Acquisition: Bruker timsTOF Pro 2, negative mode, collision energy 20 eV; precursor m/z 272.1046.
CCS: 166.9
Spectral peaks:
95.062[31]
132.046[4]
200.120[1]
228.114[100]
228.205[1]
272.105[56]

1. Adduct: [M-H]-
2. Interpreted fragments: 228.114 C13H14N3O-, 132.046 C8H6NO-, 95.062 C5H7N2-
3. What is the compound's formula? C14H15N3O3
4. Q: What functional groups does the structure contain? carboxylic acid, amide, benzene ring, pyrazole
5. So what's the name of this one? 2-(1,3-dimethyl-1H-pyrazole-5-amido)-5-methylbenzoic acid
6. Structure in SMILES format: Cc1ccc(NC(=O)c2cc(C)nn2C)c(C(=O)O)c1
